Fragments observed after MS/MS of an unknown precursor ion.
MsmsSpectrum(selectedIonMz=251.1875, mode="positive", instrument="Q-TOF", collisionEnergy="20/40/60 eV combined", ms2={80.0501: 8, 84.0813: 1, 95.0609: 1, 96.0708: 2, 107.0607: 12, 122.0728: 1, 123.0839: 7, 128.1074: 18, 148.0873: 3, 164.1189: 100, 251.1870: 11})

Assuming [M+H]+, subtracting the adduct gives 251.1875 - 1.0073 = 250.1802 Da for the neutral.
10 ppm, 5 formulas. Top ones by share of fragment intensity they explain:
C10H23FN4O2 -1.1 ppm, 84%
C11H27N2O2P -3.2 ppm, 81%
C13H22N4O +3.4 ppm, 95%
The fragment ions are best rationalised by C13H22N4O (delta +3.4 ppm, RDBE 5).
The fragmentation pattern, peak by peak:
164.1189 C9H14N3+, loss of morpholine (C4H9NO)
128.1074 C7H14NO+, loss of C6H9N3
107.0607 C6H7N2+, loss of C7H16N2O
80.0501 C5H6N+, loss of C8H17N3O
Fragmentation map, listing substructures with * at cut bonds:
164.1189 *CC(C)Nc1nc(C)cnc1C
128.1074 *C(C)CN1CCOCC1
107.0607 *c1nc(C)cnc1C
It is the C13H22N4O compound drawn as Cc1cnc(C)c(NC(C)CN2CCOCC2)n1.
